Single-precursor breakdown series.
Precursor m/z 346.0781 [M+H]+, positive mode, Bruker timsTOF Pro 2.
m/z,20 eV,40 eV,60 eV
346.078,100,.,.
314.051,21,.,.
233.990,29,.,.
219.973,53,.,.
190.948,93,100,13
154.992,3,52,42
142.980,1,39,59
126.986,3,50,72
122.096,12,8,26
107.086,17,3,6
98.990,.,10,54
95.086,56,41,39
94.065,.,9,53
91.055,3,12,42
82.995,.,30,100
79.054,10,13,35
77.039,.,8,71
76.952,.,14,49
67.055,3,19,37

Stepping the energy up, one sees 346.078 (C14H20NO5S2+) lose its lead to 82.995 (C4H3S+).
FRAGMENTS: 314.051 C13H16NO4S2+, 233.990 C7H8NO4S2+, 219.973 C6H6NO4S2+, 190.948 C5H3O4S2+, 142.980 C5H3O3S+, 126.986 C5H3O2S+, 122.096 C8H12N+, 107.086 C8H11+
FORMULA: C14H19NO5S2
SMILES: COCC1(C2CCC2)CN(S(=O)(=O)c2csc(C(=O)O)c2)C1
